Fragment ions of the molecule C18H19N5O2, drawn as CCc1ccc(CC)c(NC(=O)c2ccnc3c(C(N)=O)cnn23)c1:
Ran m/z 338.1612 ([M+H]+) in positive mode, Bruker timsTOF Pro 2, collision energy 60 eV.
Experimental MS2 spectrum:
strong (>30%): 91.030 118.040 [C6H4N3+] 146.036 [C7H4N3O+]
medium (5-30%): 143.073 [C10H9N+] 196.075 249.080
weak (<5%): 66.033 79.031 92.052 106.067 108.056 119.038 142.068 191.076 192.074 233.100
CCS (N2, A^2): 290.5
